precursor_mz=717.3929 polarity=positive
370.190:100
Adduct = [2M+Na]+
Formula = C19H26FN3O2
Fragments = 370.190 C19H26FN3NaO2+
Instrument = Bruker timsTOF Pro 2
Collision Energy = 20 eV
Ccs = 269.2
